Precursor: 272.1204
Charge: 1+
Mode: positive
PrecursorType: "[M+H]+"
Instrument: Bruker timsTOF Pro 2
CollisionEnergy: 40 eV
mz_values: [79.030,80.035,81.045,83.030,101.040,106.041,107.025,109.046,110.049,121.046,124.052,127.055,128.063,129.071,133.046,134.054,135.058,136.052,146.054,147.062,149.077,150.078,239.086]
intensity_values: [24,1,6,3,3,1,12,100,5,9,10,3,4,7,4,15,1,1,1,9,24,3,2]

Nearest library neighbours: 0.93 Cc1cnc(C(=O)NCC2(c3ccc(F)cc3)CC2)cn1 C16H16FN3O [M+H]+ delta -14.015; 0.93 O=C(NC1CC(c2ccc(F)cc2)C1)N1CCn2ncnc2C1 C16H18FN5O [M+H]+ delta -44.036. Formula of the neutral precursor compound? C15H14FN3O. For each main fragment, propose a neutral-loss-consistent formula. 149.077 C10H10F+, 134.054 C9H7F+, 109.046 C7H6F+. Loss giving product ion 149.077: C5H5N3O. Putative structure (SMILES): O=C(NCC1(c2ccc(F)cc2)CC1)c1cnccn1.
